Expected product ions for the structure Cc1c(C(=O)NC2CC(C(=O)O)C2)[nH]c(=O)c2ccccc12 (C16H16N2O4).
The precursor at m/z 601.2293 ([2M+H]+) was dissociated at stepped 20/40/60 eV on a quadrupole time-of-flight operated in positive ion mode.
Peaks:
158.0608 (int. 46) <C10H8NO+>; 186.0553 (int. 70) <C11H8NO2+>; 204.0675 (int. 2); 301.1191 (int. 100) <C16H17N2O4+>
